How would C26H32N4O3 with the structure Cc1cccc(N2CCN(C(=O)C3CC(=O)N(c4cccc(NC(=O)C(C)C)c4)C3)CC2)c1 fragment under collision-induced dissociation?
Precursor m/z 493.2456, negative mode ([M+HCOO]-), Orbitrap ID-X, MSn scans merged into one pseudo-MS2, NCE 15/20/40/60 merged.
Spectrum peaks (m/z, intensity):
m/e, abundance, annotation
44.998, 224, 
82.030, 112, C4H4NO-
98.025, 120, C4H4NO2-
106.066, 87, C7H8N-
110.061, 107, C6H8NO-
124.040, 181, C6H6NO2-
132.082, 999, C9H10N-
133.041, 93, C7H5N2O-
173.072, 198, C10H9N2O-
189.103, 140, C11H13N2O-
201.067, 128, C11H9N2O2-
203.082, 246, C11H11N2O2-
243.114, 73, C14H15N2O2-
257.129, 302, C15H17N2O2-
271.108, 212, C15H15N2O3-
447.240, 758, C26H31N4O3-
